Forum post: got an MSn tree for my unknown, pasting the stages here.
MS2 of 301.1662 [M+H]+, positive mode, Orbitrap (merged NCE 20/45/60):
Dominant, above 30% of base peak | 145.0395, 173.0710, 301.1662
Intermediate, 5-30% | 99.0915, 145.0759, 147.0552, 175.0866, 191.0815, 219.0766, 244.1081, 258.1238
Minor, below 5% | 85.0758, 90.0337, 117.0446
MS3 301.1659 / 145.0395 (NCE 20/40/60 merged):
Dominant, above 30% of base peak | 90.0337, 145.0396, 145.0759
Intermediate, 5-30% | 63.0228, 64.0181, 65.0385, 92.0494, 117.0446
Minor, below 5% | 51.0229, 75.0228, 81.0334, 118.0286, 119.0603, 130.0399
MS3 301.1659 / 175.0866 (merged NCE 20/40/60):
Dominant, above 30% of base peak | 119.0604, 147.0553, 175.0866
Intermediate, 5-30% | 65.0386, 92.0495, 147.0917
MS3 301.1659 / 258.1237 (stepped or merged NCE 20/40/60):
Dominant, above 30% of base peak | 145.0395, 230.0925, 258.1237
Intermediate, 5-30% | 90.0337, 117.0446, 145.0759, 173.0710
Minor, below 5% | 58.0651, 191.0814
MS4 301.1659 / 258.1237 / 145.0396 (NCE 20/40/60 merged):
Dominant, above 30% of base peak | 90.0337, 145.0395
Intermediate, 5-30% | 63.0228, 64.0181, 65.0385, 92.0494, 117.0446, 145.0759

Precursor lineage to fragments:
C16H21N4O2+, minus C8H16N2O gives C8H5N2O+
C16H21N4O2+, minus C6H10N2O gives C10H11N2O+
C16H21N4O2+, minus C2H5N gives C14H16N3O2+, minus C6H11NO gives C8H5N2O+
{"formula": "C16H20N4O2", "name": "1-ETHYL-3-(4-METHYLPIPERAZINE-1-CARBONYL)-1,2-DIHYDROQUINOXALIN-2-ONE", "smiles": "CCn1c(=O)c(C(=O)N2CCN(C)CC2)nc2ccccc21"}
